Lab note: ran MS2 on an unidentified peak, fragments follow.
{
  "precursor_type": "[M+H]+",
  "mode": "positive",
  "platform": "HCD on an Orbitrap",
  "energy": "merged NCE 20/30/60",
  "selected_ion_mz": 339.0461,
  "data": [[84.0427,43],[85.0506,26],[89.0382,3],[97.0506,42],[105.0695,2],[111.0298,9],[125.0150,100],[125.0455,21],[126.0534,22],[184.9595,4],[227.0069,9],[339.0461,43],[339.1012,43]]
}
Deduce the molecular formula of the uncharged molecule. C13H15BrN4O2. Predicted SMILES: CC(C)c1ccc(OCC(=O)Nc2ncn[nH]2)c(Br)c1.
